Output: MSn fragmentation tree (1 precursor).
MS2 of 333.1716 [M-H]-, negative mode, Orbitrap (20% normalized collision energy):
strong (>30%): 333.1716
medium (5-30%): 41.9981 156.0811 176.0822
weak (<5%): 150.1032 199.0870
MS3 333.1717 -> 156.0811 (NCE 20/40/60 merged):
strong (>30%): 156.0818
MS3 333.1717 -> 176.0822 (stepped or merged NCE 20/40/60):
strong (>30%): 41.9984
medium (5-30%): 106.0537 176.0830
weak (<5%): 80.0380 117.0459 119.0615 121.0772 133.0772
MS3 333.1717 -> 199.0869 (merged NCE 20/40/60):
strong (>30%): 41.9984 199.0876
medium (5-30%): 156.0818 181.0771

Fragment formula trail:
C20H21N4O- -(C9H11N3O)-> C11H10N-
C20H21N4O- -(C11H11N)-> C9H10N3O-
C20H21N4O- -(C8H10N2)-> C12H11N2O-
Question: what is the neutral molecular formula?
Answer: C20H22N4O
Question: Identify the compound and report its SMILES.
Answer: O=C(c1ccc(Cc2ccccc2)[nH]1)N1CCCCC1c1ncc[nH]1
